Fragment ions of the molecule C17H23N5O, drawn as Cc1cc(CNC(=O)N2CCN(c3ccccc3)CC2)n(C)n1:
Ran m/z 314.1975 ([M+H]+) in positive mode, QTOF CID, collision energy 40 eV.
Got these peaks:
MEDIUM, 5-30% at m/z 97.0765 [C5H9N2+],118.0656 [C8H8N+],146.0969 [C10H12N+],161.1077 [C10H13N2+],189.1027 [C11H13N2O+].
LARGE, above 30% of base peak at m/z 109.0765 [C6H9N2+],120.0812 [C8H10N+],152.0821 [C7H10N3O+],163.1236 [C10H15N2+].
Collision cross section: 182.6
